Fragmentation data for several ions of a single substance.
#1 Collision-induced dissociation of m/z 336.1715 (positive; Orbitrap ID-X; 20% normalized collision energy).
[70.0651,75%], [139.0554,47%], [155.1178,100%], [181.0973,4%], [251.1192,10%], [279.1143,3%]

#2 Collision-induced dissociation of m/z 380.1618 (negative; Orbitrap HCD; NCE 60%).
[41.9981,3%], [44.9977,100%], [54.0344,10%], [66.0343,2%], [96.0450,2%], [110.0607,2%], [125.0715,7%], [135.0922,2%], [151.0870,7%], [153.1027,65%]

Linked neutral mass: 335.1642 from 336.1715 as [M+H]+, 335.1636 from 380.1618 as [M+HCOO]-
What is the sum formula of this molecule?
C17H22FN3O3
Peak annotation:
from the [M+H]+ precursor, 251.1192 C13H16FN2O2+, 181.0973 C9H13N2O2+, 155.1178 C8H15N2O+, 139.0554 C8H8FO+, 70.0651 C4H8N+
Enter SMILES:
COc1ccc(CNC(=O)N2CCCC2C(=O)NC2CC2)cc1F
